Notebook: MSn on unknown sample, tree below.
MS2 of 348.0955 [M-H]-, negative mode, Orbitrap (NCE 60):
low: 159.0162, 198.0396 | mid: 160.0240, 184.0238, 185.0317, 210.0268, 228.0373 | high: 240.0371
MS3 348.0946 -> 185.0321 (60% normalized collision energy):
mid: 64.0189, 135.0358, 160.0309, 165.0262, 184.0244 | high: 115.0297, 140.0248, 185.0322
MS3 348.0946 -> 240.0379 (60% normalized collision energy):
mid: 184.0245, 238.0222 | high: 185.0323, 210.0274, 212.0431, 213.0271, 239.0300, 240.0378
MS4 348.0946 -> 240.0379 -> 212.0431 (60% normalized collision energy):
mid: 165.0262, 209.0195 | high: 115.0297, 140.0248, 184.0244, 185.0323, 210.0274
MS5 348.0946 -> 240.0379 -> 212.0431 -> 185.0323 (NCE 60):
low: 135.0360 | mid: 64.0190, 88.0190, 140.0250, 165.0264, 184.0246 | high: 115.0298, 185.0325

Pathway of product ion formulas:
C17H13F3N3O2- -(C9H9NO2)-> C8H4F3N2-
Formula: C17H14F3N3O2
Smiles: O=C(NCCc1ccc(O)cc1)c1ccc2nc(C(F)(F)F)[nH]c2c1
